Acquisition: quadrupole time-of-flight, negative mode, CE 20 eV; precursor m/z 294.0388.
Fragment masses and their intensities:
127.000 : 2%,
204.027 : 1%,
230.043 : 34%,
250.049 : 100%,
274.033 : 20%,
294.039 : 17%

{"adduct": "[M-H]-", "neutral_mass": "295.0456", "formula": "C14H8F3NO3", "precursor_ion": "C14H7F3NO3-", "smiles": "O=C(O)c1cccc(C(=O)Nc2cc(F)c(F)cc2F)c1"}
